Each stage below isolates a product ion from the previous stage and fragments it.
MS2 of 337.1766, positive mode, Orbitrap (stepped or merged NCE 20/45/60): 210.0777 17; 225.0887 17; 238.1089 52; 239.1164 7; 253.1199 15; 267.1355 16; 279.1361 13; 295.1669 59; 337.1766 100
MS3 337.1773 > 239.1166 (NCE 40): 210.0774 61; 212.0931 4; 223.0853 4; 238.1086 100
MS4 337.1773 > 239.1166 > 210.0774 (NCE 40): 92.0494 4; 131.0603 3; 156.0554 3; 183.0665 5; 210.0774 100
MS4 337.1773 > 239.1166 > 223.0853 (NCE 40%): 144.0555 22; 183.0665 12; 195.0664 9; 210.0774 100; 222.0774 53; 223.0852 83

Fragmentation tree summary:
C18H21N6O+ -(C5H8NO)-> C13H13N5+ -(C2H5)-> C11H8N5+
C18H21N6O+ -(C5H8NO)-> C13H13N5+ -(CH4)-> C12H9N5+
Adduct: [M+H]+
Formula: C18H20N6O
Smiles: CCn1cnc2c(Nc3ccc(N(C(C)=O)C4CC4)cc3)ncnc21
